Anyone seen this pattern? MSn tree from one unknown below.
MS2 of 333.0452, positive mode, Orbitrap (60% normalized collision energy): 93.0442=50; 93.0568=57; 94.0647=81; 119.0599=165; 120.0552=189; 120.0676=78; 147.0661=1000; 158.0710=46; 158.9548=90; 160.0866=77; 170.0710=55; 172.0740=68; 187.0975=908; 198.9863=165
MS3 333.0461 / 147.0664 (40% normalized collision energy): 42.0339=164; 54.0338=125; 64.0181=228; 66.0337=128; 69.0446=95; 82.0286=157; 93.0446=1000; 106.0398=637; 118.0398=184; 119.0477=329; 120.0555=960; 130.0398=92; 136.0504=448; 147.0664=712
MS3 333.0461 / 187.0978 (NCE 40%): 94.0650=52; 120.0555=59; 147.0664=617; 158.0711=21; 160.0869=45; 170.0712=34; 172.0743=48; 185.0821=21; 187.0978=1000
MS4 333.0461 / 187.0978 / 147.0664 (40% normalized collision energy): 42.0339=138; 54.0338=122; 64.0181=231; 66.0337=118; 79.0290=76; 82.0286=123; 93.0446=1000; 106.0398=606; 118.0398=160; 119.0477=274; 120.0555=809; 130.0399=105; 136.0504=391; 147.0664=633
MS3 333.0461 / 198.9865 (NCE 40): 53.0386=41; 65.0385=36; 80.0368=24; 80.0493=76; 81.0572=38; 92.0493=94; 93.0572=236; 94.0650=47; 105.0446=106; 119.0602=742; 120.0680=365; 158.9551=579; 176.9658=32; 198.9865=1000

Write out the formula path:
C13H14BrN6+, minus C6H7BrN2 gives C7H7N4+
C13H14BrN6+, minus C3H3BrN2 gives C10H11N4+, minus C3H4 gives C7H7N4+
C13H14BrN6+, minus C6H6N4 gives C7H8BrN2+
ADDUCT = [M+H]+
FORMULA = C13H13BrN6
NAME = 4-bromo-1-[(1-{pyrazolo[1,5-a]pyrazin-4-yl}azetidin-3-yl)methyl]-1H-pyrazole
SMILES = Brc1cnn(CC2CN(c3nccn4nccc34)C2)c1
